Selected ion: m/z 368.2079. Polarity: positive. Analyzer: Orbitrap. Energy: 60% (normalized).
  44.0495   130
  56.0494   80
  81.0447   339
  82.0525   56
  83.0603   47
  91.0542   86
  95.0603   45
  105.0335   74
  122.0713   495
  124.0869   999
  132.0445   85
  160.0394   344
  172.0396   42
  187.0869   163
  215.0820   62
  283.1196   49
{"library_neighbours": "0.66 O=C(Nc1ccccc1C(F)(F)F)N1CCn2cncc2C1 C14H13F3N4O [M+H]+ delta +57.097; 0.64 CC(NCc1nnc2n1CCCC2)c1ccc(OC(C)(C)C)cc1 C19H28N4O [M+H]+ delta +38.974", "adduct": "[M+H]+", "candidate_formulas": "C20H25N5O2 (-0.5 ppm), C15H28F3N5S (-3.1 ppm), C17H31F2NO3S (+3.7 ppm), C13H30FN7S2 (+4.9 ppm); 17 CHNOPSFCl formulas within 5 ppm", "formula": "C20H25N5O2", "diagnostic_ions": "105.0335 = benzoyl, 91.0542 = benzyl/tropylium", "groups": "amide; urea; benzene ring; piperidine; imidazole", "smiles": "O=C(NCc1ccc(C(=O)N2CCCCC2)cc1)N1CCn2cncc2C1"}
